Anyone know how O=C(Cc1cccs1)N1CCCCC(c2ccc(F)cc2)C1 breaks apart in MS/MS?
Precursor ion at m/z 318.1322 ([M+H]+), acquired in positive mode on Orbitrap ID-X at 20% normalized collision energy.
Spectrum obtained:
m/e	rel. int.
109.0450	2
194.1341	9
220.1137	6
318.1325	100
